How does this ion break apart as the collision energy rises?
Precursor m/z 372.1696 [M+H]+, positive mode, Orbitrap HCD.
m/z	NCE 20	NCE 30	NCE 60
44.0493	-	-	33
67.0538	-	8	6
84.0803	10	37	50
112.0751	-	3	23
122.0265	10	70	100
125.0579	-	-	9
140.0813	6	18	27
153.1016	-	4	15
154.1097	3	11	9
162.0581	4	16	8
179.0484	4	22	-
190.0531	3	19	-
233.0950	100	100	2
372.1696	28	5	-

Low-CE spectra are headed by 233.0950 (C9H17N2O3S+); high-CE spectra are headed by 122.0265 (C3H8NO2S+).
Q: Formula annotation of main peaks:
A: 233.0950 C9H17N2O3S+; 190.0531 C7H12NO3S+; 179.0484 C5H11N2O3S+; 153.1016 C8H13N2O+; 140.0813 C6H10N3O+; 122.0265 C3H8NO2S+; 112.0751 C6H10NO+; 84.0803 C5H10N+
Q: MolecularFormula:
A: C15H25N5O4S
Q: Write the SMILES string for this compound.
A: CN(C)c1nccnc1OC1CCCN(C(=O)CN(C)S(C)(=O)=O)C1
